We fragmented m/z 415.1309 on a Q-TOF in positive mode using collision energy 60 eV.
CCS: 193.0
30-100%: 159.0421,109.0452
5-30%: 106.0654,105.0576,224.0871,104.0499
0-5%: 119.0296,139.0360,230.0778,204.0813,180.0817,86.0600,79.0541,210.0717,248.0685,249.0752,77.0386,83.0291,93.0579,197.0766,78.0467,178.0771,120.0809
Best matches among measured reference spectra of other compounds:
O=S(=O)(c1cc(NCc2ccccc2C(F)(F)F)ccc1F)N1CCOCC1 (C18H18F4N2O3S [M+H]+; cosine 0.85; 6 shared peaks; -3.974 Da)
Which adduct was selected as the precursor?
[M+H]+
Which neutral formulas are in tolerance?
C25H14N6O (+1.7 ppm), C19H21F3N2O3S (+2.7 ppm), C30H16F2 (+3.9 ppm), C15H24ClFN2O8 (+7.5 ppm), C20H27ClO5S (-7.6 ppm); 218 CHNOPSFCl formulas within 10 ppm
Molecular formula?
C19H21F3N2O3S
Proposed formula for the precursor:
C19H22F3N2O3S+
Canonical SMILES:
Cc1ccc(NCc2ccccc2C(F)(F)F)cc1S(=O)(=O)N1CCOCC1
